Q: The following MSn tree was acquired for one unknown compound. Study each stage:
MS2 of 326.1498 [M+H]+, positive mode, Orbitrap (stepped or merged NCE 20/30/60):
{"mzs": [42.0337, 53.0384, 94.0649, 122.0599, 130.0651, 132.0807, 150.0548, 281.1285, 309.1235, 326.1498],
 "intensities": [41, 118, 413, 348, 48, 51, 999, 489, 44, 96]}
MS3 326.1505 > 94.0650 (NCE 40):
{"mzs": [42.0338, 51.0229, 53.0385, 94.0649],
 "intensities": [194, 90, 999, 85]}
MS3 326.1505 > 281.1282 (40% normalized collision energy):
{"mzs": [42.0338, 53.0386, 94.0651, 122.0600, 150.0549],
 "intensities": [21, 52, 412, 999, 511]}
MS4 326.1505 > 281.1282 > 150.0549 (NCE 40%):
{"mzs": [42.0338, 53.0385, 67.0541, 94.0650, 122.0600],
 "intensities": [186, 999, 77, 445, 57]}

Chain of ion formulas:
C18H20N3O3+ -(C12H12N2O3)-> C6H8N+
C18H20N3O3+ -(CH3NO)-> C17H17N2O2+ -(C9H9N)-> C8H8NO2+
{"formula": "C18H19N3O3", "smiles": "Cc1nc(C2CC2)oc1C(=O)N1Cc2ccccc2CC1C(N)=O"}
